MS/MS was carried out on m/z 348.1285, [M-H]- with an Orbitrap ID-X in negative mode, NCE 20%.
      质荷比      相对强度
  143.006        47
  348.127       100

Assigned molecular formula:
C18H21ClFN3O
From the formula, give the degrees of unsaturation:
9
Functional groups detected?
amide, benzene ring, pyrazole, aryl fluoride, aryl chloride
Identify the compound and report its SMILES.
Cc1cc(NC(=O)Cc2ccc(F)c(Cl)c2)n(C2CCCCC2)n1
